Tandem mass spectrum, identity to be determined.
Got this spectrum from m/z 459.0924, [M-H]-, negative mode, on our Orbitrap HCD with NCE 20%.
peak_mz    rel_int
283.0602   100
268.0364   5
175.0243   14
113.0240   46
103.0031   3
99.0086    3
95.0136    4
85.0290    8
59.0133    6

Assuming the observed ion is [M-H]-, M is 459.0924 + 1.0073 = 460.0997 Da.
Considering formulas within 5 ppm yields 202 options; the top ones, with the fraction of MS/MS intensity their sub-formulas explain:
C16H21N4O10P +0.3 ppm, 100%
C21H15F3N4O5 +0.5 ppm, 100%
C14H24N2O13S -0.5 ppm, 100%
C22H20O11 -1.9 ppm, 100%
Rather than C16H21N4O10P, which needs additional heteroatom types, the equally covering C22H20O11 is selected (-1.9 ppm, RDBE 13).
Fragment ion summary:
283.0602 C16H11O5-, loss of an anhydro-hexuronic acid (C6H8O6)
175.0243 C6H7O6-, loss of C16H12O5; glucuronate minus water
113.0240 C5H5O3-, loss of C17H14O8; hexuronic-acid or hexose ring fragment
85.0290 C4H5O2-, loss of C18H14O9
59.0133 C2H3O2-, loss of C20H16O9; acetate or sugar cross-ring ion
Output: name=Wogonoside; formula=C22H20O11; smiles=O(c1cc(O)c2c(=O)cc(-c3ccccc3)oc2c1OC)C1OC(C(=O)O)C(O)C(O)C1O
